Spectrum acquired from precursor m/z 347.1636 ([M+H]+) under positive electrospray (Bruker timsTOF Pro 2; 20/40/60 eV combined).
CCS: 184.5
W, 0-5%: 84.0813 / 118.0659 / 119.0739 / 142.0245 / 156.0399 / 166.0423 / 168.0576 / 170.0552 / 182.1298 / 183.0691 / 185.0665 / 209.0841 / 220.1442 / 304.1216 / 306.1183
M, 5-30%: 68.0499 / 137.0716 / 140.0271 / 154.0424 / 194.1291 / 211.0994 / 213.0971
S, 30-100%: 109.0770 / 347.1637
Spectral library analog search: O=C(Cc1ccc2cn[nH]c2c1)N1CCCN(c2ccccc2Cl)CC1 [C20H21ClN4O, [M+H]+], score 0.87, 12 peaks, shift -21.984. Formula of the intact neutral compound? C18H23ClN4O. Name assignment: 1-[4-(2-chlorophenyl)-1,4-diazepan-1-yl]-2-(3,5-dimethyl-1H-pyrazol-4-yl)ethan-1-one. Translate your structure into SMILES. Clc1ccccc1N1CCCN(C(=O)Cc2c(C)n[nH]c2C)CC1.
